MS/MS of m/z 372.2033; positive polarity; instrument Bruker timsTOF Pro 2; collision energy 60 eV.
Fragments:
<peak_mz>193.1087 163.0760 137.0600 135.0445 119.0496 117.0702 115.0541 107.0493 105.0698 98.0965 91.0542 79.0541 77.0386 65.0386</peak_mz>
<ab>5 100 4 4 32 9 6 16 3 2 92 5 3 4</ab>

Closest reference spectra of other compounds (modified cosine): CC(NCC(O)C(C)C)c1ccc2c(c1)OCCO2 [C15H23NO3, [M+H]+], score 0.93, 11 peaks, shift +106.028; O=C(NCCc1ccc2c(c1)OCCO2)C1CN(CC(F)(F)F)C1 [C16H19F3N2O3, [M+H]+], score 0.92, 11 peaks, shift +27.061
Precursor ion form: [M+H]+
Formula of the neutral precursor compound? C19H25N5O3
What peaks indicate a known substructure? 91.0542 = benzyl/tropylium; 77.0386 = phenyl
RDBE: 10
Can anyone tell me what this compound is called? N-[1-(2,3-dihydro-1,4-benzodioxin-6-yl)ethyl]-3-[(1H-1,2,3-triazol-1-yl)methyl]piperidine-1-carboxamide
Proposed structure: CC(NC(=O)N1CCCC(Cn2ccnn2)C1)c1ccc2c(c1)OCCO2
